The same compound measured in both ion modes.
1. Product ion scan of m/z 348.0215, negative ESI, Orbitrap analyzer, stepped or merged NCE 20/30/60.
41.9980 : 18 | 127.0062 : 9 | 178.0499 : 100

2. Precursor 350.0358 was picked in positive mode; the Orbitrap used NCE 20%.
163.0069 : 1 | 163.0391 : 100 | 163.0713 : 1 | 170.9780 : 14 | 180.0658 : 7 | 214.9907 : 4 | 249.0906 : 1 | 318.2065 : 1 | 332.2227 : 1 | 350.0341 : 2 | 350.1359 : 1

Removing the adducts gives 349.0288 from 348.0215 as [M-H]-; 349.0285 from 350.0358 as [M+H]+.
formula	C15H12ClN3O3S
fragments	from the [M+H]+ precursor, 180.0658 C9H10NO3+; 170.9780 C6H4ClN2S+; 163.0391 C9H7O3+
smiles	O=C(NC(=S)Nc1ccc(Cl)cn1)c1ccc2c(c1)OCCO2
